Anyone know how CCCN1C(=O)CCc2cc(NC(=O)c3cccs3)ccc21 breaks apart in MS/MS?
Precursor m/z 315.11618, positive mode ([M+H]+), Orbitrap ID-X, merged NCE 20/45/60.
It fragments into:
Tall, >30%: 110.98982 [C5H3OS+],273.06950 [C14H13N2O2S+],315.11620 [C17H19N2O2S+] | Medium, 5-30%: 161.07099 [C9H9N2O+] | Short, <5%: 160.06305 [C9H8N2O+],203.11784 [C12H15N2O+],255.05874 [C14H11N2OS+]
